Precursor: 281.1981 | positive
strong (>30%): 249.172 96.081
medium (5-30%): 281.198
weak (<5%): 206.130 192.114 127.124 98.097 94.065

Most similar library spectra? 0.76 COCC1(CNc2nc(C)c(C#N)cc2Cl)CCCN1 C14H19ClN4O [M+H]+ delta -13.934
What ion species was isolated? [M+H]+
Neutral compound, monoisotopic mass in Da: 280.1899
Top-ranked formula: C14H24N4O2
Peak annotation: 249.172 C13H21N4O+; 96.081 C6H10N+
Compound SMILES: n1cc(C(OC)C(=O)N(C)C2CCN(C)CC2)cn1C
MS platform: Bruker timsTOF Pro 2
CE: 20 eV
Collision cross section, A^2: 167.7
